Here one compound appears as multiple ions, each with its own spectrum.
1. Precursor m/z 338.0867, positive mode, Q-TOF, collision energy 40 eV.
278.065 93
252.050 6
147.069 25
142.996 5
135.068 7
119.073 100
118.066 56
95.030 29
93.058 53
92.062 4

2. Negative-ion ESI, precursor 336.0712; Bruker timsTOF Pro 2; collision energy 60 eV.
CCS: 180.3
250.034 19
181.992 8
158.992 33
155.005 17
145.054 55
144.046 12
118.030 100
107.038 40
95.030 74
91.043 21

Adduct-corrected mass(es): 337.0794 from 338.0867 as [M+H]+; 337.0785 from 336.0712 as [M-H]-.
{"formula": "C16H16FNO4S", "fragments": "from the [M+H]+ precursor, 278.065 C14H13FNO2S+; 252.050 C12H11FNO2S+; 135.068 C8H9NO+; 119.073 C8H9N+; 95.030 C6H4F+", "smiles": "COC(C)C(=O)Nc1ccc(S(=O)(=O)c2ccc(F)cc2)cc1"}
